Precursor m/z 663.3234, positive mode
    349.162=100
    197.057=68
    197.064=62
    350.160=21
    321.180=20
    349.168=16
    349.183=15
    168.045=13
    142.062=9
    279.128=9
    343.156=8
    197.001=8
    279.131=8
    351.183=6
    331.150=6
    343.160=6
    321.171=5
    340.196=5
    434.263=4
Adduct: [2M+Na]+
Formula: C16H24N4OS
Fragments: 343.156 C16H24N4NaOS+
Smiles: Cc1nc(C(C)C)sc1C(=O)Nc1c(C)nn(C(C)C)c1C
Instrument: Bruker timsTOF Pro 2
Collision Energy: 60 eV
Ccs: 267.3
